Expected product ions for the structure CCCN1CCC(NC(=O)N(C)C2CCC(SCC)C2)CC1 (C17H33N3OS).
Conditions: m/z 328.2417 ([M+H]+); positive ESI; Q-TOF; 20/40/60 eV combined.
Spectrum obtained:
[67.054]=9 <C5H7+>
[84.081]=8 <C5H10N+>
[98.097]=4 <C6H12N+>
[124.112]=3 <C8H14N+>
[126.128]=26 <C8H16N+>
[127.057]=2 <C7H11S+>
[129.073]=7 <C7H13S+>
[160.116]=14 <C8H18NS+>
[169.134]=100 <C9H17N2O+>
[328.243]=34 <C17H34N3OS+>
Ion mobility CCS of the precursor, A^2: 182.3
